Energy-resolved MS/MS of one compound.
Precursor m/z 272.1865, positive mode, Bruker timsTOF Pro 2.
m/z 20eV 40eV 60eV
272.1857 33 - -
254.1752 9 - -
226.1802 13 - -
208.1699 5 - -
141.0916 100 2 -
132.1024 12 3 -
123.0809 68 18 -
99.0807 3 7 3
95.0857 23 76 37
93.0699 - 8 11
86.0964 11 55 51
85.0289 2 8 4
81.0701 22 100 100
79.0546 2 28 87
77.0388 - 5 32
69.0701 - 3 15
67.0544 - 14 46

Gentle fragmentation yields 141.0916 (C8H13O2+) as the main ion, while stronger fragmentation makes 81.0701 (C6H9+) the main ion.
1. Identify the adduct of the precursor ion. [M+H]+
2. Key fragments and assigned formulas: 226.1802 C13H24NO2+, 141.0916 C8H13O2+, 132.1024 C6H14NO2+, 123.0809 C8H11O+, 95.0857 C7H11+, 93.0699 C7H9+, 86.0964 C5H12N+, 81.0701 C6H9+
3. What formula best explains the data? C14H25NO4
4. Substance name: 3,3-dimethyl-2-[3-(5-methyloxolan-2-yl)propanamido]butanoic acid
5. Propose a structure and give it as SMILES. CC1CCC(CCC(=O)NC(C(=O)O)C(C)(C)C)O1
